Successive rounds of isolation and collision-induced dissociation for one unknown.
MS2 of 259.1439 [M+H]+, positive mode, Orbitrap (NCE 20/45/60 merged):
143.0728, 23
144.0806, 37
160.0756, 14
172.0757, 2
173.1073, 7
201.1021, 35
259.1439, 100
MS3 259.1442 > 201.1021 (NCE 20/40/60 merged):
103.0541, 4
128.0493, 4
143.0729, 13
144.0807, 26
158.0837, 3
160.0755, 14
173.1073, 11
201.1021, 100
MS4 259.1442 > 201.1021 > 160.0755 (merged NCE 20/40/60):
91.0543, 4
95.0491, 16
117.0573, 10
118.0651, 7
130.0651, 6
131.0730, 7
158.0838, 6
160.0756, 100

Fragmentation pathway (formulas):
C15H19N2O2+ -(C3H6O)-> C12H13N2O+ -(C2H3N)-> C10H10NO+
FORMULA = C15H18N2O2
SMILES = Cc1cc(C(=O)N(C)C(C)CO)c2ccccc2n1
